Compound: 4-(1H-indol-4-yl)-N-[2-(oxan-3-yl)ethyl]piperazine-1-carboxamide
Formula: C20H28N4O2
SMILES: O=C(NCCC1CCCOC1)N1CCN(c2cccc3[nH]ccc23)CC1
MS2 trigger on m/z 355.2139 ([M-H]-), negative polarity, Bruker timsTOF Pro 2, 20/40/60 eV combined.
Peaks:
355.215 999
200.119 925
130.053 220
143.062 89
Collision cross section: 200.9
